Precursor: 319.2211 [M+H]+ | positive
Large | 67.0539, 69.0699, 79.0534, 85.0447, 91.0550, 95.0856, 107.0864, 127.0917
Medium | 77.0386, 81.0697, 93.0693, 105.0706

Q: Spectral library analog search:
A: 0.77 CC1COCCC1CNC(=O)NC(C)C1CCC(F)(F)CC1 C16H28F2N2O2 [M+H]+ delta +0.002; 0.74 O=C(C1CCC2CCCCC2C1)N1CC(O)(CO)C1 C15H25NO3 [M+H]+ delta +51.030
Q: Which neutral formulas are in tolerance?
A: C19H30N2S (+2.7 ppm), C18H32ClFO (+3.9 ppm), C16H28F2N2O2 (+6.1 ppm), C21H28F2 (-6.5 ppm), C19H27FN2O (+9.7 ppm); 14 CHNOPSFCl formulas within 10 ppm
Q: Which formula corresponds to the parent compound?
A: C16H28F2N2O2
Q: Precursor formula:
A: C16H29F2N2O2+
Q: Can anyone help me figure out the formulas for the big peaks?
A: 127.0917 C8H12F+; 95.0856 C7H11+; 85.0447 C5H6F+; 79.0534 C6H7+; 67.0539 C5H7+
Q: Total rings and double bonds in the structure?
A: 3
Q: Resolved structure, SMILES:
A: CC1CC(CNC(=O)NC(C)C2CCC(F)(F)CC2)C(C)O1
Q: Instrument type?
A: Bruker timsTOF Pro 2
Q: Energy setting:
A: 60 eV
Q: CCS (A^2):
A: 179.7
